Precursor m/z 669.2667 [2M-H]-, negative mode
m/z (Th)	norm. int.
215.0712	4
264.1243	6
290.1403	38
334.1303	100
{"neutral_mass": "335.1369", "formula": "C17H21NO6", "fragments": "334.1303 C17H20NO6-, 290.1403 C16H20NO4-, 264.1243 C14H18NO4-, 215.0712 C13H11O3-", "groups": "carboxylic acid, lactam, methoxy, benzene ring", "smiles": "COCCN1C(=O)CCC(C(=O)O)C1c1cccc2c1OCCO2", "instrument": "Bruker timsTOF Pro 2", "collision_energy": "20/40/60 eV combined", "ccs": "249.5"}
